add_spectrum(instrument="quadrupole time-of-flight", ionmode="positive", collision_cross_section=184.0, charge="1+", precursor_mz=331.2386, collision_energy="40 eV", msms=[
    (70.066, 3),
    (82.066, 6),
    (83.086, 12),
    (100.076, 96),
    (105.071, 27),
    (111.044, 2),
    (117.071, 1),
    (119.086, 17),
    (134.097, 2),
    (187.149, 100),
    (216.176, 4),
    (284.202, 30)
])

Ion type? [M+H]+
Elemental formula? C20H30N2O2
SMILES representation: N(CCc1ccc(C2CCCCC2)cc1)C(=O)C1(N)CCOCC1
